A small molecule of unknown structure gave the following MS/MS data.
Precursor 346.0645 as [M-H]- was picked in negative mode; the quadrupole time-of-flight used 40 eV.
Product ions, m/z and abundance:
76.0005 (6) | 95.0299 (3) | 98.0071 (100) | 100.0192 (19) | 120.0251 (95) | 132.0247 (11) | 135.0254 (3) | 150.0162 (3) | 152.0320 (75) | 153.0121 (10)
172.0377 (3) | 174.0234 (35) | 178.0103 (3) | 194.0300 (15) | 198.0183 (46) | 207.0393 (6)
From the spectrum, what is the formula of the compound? C14H13F4N3OS
Best-matching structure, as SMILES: c1cc(C(NC(=O)NCc2nc(C)cs2)C(F)(F)F)ccc1F
